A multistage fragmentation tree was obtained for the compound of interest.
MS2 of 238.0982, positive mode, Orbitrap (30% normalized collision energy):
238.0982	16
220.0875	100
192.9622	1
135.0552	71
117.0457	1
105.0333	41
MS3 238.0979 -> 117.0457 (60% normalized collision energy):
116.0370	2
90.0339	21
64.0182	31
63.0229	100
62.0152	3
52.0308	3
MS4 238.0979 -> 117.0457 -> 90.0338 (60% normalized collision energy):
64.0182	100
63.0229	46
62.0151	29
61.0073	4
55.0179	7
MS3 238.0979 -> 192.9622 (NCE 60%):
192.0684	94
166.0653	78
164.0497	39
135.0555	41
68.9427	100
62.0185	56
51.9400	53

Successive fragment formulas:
C14H12N3O+ -(C7H7NO)-> C7H5N2+ -(CHN)-> C6H4N+
adduct: [M+H]+
formula: C14H11N3O
class: Organoheterocyclic compounds / Pyrrolopyridines
smiles: O=C(Nc1cc2cc[nH]c2cn1)c1ccccc1
name: OAC1
